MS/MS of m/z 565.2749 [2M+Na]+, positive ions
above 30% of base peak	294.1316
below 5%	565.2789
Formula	C13H21NO5
Fragments	294.1316 C13H21NNaO5+
Instrument	Bruker timsTOF Pro 2
Collision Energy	20 eV
Ccs	236.6
